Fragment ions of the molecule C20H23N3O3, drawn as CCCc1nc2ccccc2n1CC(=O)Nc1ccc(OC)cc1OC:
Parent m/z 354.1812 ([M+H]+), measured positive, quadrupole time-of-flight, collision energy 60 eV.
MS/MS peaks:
peak_mz:131.0610 height:1.00 ion:C8H7N2+
peak_mz:132.0687 height:0.64 ion:C8H8N2+
peak_mz:136.0396 height:0.35 ion:C7H6NO2+
peak_mz:145.0766 height:0.32 ion:C9H9N2+
peak_mz:146.0846 height:0.71 ion:C9H10N2+
peak_mz:148.0399 height:0.66 ion:C8H6NO2+
peak_mz:151.0630 height:0.24 ion:C8H9NO2+
peak_mz:159.0923 height:0.83 ion:C10H11N2+
peak_mz:161.1080 height:0.42 ion:C10H13N2+
peak_mz:163.0635 height:0.21 ion:C9H9NO2+
peak_mz:164.0347 height:0.20 ion:C8H6NO3+
peak_mz:173.1082 height:0.44 ion:C11H13N2+
Ion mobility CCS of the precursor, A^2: 187.8
